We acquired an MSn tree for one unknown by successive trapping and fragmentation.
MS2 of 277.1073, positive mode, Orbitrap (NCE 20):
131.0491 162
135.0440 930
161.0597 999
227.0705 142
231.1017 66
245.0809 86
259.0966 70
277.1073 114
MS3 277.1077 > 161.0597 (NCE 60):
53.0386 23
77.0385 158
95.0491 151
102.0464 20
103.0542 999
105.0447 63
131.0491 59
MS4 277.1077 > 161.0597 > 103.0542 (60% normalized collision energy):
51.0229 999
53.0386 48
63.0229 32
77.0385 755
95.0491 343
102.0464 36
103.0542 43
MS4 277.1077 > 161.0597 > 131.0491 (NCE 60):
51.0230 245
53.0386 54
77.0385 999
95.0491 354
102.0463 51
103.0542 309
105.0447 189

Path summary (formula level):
C15H17O5+ -(C5H8O3)-> C10H9O2+ -(C2H2O2)-> C8H7+
C15H17O5+ -(C5H8O3)-> C10H9O2+ -(CH2O)-> C9H7O+
Q: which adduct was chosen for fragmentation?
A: [M+H]+
Q: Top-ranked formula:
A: C15H16O5
Q: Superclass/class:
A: Phenylpropanoids and polyketides / Kavalactones
Q: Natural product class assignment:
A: Shikimates and Phenylpropanoids; Styrylpyrones
Q: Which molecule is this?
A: Dihydromethysticin
Q: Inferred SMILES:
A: COC1=CC(=O)OC(CCc2ccc3c(c2)OCO3)C1
Q: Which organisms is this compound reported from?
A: Piper methysticum, Piper majusculum and 3 more
